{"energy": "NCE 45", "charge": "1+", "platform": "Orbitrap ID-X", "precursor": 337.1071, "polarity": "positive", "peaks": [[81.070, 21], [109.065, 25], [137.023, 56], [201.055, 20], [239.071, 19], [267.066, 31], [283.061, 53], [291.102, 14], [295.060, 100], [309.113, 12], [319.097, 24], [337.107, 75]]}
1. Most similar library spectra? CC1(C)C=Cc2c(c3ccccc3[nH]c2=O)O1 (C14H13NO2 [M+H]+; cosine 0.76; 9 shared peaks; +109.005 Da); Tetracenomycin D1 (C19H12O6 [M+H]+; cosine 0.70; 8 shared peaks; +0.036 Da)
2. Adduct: [M+H]+
3. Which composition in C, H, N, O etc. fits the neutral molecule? C20H16O5
4. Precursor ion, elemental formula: C20H17O5+
5. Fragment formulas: 319.097 C20H15O4+, 309.113 C19H17O4+, 295.060 C17H11O5+, 291.102 C19H15O3+, 267.066 C16H11O4+
6. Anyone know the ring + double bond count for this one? 13
7. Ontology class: Isoflavonoids
8. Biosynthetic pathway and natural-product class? Shikimates and Phenylpropanoids / Isoflavonoids / Isoflavones
9. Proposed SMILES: CC1(C)C=Cc2c(ccc(-c3coc4cc(O)ccc4c3=O)c2O)O1
10. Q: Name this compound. Glabrone
11. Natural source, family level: Fabaceae
